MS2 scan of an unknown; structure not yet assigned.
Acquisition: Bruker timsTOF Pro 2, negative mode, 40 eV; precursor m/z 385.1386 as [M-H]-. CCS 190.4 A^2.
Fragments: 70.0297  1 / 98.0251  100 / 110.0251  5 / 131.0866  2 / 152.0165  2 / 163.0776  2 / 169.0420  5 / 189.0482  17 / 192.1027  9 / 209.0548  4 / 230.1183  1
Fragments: 192.1027 C11H14NO2-, 189.0482 C7H7F2N2O2-, 98.0251 C4H4NO2-
Formula: C18H21F3N2O4
Smiles: O=C1CC(C(=O)NCC(Cc2cccc(C)c2)C(=O)O)CN1CC(F)(F)F
Name: 2-[(3-methylphenyl)methyl]-3-{[5-oxo-1-(2,2,2-trifluoroethyl)pyrrolidin-3-yl]formamido}propanoic acid
